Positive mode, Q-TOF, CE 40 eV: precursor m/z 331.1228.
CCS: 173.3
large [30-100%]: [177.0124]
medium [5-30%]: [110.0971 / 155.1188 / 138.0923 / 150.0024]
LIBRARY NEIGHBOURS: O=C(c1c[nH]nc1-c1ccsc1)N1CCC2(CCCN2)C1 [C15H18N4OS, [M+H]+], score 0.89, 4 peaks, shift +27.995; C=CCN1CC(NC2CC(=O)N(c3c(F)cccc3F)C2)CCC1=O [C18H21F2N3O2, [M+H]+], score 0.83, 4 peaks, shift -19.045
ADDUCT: [M+H]+
FORMULA: C16H18N4O2S
SMILES: NC(=O)C12CCCC1CN(C(=O)c1c[nH]nc1-c1ccsc1)C2
